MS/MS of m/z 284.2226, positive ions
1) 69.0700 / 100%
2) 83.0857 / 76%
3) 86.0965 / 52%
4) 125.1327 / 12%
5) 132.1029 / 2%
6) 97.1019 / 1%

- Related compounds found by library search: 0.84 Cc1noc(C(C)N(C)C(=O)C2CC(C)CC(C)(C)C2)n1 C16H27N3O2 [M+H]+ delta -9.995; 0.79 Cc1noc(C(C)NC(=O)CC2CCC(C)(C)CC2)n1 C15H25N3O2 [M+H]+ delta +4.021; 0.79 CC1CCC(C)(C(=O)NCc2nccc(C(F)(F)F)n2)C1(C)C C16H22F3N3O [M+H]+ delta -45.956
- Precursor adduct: [M+H]+
- Composition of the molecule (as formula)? C16H29NO3
- Label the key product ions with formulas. 125.1327 C9H17+, 86.0965 C5H12N+, 83.0857 C6H11+, 69.0700 C5H9+
- Moieties: carboxylic acid; amide
- Propose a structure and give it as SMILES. CC(C)CC(NC(=O)C1CCC(C(C)C)CC1)C(=O)O
- Instrument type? Bruker timsTOF Pro 2
- Collision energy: 40 eV
- CCS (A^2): 175.0
